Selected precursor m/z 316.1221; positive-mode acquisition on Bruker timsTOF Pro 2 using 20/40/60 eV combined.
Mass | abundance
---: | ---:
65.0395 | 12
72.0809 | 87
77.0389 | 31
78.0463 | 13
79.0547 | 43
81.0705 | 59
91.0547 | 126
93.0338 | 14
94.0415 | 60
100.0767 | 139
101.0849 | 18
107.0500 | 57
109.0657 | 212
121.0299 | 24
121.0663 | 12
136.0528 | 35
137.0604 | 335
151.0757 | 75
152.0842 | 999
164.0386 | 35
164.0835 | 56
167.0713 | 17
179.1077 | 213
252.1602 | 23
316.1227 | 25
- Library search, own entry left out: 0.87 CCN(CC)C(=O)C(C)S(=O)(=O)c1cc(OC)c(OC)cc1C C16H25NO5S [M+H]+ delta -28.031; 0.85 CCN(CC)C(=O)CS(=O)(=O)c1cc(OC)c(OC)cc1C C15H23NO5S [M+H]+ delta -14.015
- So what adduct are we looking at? [M+H]+
- Which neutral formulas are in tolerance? C14H21NO5S (+2.5 ppm), C9H22ClN5O3S (+5.2 ppm), C8H22N5O4PS (+5.7 ppm); 41 CHNOPSFCl formulas within 10 ppm
- Give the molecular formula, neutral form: C14H21NO5S
- Give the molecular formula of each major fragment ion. 152.0842 C9H12O2+; 137.0604 C8H9O2+; 109.0657 C7H9O+; 100.0767 C5H10NO+; 91.0547 C7H7+
- Single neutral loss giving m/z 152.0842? C5H10NO3S
- Do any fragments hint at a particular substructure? 77.0389 = phenyl
- What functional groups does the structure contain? amide; sulfone; methoxy; benzene ring
- SMILES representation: COc1cc(C)c(S(=O)(=O)C(C)C(=O)N(C)C)cc1OC
